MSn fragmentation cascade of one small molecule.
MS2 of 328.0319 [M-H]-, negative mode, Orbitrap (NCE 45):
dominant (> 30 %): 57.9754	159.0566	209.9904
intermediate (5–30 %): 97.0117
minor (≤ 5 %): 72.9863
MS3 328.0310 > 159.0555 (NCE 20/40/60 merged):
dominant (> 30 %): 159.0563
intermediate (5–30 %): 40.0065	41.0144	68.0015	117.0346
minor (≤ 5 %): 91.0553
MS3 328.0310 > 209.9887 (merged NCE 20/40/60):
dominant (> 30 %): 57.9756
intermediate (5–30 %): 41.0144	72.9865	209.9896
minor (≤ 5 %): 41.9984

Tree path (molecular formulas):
C16H11ClN3OS- -(C8H6O)-> C8H5ClN3S-
{"formula": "C16H12ClN3OS", "smiles": "O=C(Cc1ccccc1)Nc1nnc(-c2ccccc2Cl)s1"}
